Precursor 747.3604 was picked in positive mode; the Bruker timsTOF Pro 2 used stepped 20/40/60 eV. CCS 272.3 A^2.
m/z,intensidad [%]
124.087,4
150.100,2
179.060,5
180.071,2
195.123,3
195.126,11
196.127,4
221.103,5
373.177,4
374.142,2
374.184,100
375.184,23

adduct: [2M+H]+
formula: C18H23N5O4
precursor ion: C36H47N10O8+
smiles: COc1ccc(NC(=O)NC2CCN(c3cc(C)nn3C)C2=O)cc1OC
